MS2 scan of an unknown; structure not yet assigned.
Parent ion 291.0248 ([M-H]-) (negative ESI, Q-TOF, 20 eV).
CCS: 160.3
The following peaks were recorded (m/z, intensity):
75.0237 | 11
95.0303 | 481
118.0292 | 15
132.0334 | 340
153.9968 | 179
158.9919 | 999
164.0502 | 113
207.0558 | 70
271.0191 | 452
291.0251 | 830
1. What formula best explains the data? C13H9FN2O3S
2. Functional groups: sulfonamide; benzene ring; aryl fluoride
3. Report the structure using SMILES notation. O=S(=O)(Nc1noc2ccccc12)c1ccccc1F
